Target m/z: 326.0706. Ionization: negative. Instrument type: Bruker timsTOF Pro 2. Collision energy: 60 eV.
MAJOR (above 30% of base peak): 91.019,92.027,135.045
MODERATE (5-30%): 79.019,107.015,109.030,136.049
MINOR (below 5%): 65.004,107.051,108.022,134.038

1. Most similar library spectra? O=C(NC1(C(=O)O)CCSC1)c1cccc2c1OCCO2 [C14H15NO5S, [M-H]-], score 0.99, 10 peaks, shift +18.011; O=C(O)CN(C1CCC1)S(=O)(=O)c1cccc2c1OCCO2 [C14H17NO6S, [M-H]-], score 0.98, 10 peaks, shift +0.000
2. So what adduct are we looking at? [M-H]-
3. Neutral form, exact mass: 327.0777
4. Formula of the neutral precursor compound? C14H17NO6S
5. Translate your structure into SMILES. O1CCOc2c1cccc2S(=O)(=O)N1C(C)CCC1C(=O)O
